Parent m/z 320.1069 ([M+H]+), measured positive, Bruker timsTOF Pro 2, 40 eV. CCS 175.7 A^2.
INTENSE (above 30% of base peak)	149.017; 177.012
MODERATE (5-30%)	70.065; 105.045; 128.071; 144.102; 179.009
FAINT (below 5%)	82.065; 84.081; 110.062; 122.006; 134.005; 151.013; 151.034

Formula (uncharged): C15H17N3O3S. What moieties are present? ester; amide; methoxy; aniline nitrogen; pyridine; pyrrolidine; thiophene. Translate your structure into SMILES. COC(=O)CC1CCCN1C(=O)c1sc2ncccc2c1N.
